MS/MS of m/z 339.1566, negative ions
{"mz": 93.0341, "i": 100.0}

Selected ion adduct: [M+HCOO]-
Formulas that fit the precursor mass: C15H28ClFS (-0.1 ppm), C15H22N2O4 (+1.5 ppm), C13H24F2N2OS (+2.2 ppm), C10H23ClN6O2 (+4.4 ppm); 22 CHNOPSFCl formulas within 10 ppm
Chemical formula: C15H22N2O4
Give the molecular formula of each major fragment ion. 93.0341 C6H5O-
Rings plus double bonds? 6
Key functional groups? alcohol; urea; benzene ring; morpholine
SMILES: CC(CNC(=O)N1CCOC(CO)C1)Oc1ccccc1
Which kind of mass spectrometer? Bruker timsTOF Pro 2
Energy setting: 40 eV
Collision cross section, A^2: 181.3
